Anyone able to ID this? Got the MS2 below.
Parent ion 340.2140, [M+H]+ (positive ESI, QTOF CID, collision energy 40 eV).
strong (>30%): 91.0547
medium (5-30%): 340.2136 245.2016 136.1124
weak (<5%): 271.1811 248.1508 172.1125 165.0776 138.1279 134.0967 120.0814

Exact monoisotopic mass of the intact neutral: 339.2059
Precursor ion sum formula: C19H26N5O+
MS2 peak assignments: 245.2016 C16H25N2+, 136.1124 C9H14N+, 91.0547 C7H7+
What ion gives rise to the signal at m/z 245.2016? C16H25N2+
Lost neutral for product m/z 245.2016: C3HN3O
Is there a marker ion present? 91.0547 = benzyl/tropylium
What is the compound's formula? C19H25N5O
Double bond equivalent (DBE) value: 10
Which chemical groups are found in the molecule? amide; tertiary amine; benzene ring; piperidine; pyrrolidine
Top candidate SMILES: O=C(c1c[nH]nn1)N1CCCC1C1CCN(Cc2ccccc2)CC1
Compound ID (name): 1-benzyl-4-[1-(1H-1,2,3-triazole-4-carbonyl)pyrrolidin-2-yl]piperidine
